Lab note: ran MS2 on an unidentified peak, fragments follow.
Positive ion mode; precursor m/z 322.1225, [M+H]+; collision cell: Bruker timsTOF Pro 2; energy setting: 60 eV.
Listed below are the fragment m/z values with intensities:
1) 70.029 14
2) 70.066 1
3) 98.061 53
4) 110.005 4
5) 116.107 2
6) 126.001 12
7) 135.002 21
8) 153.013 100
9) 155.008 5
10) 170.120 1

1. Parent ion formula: C15H20N3O3S+
2. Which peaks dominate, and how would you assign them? 153.013 C6H5N2OS+, 135.002 C6H3N2S+, 98.061 C5H8NO+, 70.029 C3H4NO+
3. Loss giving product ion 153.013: C9H15NO2
4. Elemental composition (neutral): C15H19N3O3S
5. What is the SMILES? CC1(C)COCCN1C(=O)CCn1cnc2sccc2c1=O
6. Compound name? 3-[3-(3,3-dimethylmorpholin-4-yl)-3-oxopropyl]-3H,4H-thieno[2,3-d]pyrimidin-4-one
